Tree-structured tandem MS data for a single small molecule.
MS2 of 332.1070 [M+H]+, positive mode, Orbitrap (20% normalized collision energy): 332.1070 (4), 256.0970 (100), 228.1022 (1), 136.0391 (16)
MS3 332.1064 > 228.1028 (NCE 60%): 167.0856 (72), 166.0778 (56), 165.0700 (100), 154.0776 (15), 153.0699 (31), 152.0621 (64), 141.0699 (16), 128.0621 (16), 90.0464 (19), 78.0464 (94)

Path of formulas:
C16H18N3O3S+ -(C2H4N2OS)-> C14H14NO2+
{"formula": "C16H17N3O3S", "smiles": "N=C(N)SCCc1ccc(OCc2ccc([N+](=O)[O-])cc2)cc1"}
